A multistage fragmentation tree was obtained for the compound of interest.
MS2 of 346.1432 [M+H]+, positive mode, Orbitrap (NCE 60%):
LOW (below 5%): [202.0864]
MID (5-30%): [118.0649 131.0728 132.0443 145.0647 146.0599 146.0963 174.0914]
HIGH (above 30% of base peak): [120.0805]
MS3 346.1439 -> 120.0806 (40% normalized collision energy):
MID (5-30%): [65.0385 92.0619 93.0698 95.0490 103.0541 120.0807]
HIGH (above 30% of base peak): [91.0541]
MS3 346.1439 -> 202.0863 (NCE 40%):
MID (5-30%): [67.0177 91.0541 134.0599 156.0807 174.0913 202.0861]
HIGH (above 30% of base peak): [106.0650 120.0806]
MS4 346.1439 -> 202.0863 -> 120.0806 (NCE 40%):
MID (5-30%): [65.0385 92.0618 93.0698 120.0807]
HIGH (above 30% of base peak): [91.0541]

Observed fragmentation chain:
C22H20NO3+ -(C14H10O3)-> C8H10N+
C22H20NO3+ -(C10H8O)-> C12H12NO2+ -(C4H2O2)-> C8H10N+
Q: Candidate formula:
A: C22H19NO3
Q: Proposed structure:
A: c1cccc2cccc(OC(=O)C3CC(=O)N(c4ccc(C)cc4)C3)c12
